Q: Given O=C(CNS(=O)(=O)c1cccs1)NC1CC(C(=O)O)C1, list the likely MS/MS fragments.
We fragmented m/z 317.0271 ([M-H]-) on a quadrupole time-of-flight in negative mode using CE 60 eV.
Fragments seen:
82.9962 100
77.9655 31
161.9690 25
Ion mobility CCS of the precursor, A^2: 171.1
